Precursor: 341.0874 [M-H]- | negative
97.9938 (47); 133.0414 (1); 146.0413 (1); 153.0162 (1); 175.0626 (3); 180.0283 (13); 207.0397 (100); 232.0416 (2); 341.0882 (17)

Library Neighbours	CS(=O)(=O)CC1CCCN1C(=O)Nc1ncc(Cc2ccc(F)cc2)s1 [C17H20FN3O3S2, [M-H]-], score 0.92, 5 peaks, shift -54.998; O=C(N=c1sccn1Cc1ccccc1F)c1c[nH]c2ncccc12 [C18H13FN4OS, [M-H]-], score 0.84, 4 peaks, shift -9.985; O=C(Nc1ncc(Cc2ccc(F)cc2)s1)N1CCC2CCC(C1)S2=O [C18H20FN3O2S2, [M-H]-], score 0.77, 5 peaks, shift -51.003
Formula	C17H15FN4OS
Smiles	O=C(NCc1ccccn1)Nc1ncc(Cc2cccc(F)c2)s1
Name	3-{5-[(3-fluorophenyl)methyl]-1,3-thiazol-2-yl}-1-[(pyridin-2-yl)methyl]urea
Instrument	Bruker timsTOF Pro 2
Collision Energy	stepped 20/40/60 eV
Ccs	213.5
